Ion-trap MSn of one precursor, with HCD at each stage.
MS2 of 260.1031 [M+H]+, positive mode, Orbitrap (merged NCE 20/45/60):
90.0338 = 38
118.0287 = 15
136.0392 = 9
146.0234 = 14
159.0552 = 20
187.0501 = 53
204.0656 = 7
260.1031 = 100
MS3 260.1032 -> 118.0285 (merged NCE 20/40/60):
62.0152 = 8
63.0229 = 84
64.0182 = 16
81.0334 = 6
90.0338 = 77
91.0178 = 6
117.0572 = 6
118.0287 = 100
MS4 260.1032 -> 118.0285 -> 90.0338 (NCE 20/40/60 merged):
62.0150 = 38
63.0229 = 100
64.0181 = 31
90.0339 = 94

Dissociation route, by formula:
C13H14N3O3+ -(C6H10N2O2)-> C7H4NO+ -(CO)-> C6H4N+
1. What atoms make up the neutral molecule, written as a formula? C13H13N3O3
2. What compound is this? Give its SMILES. c1(C(=O)N2CC(O)C2)cccc(-c2nnc(C)o2)c1
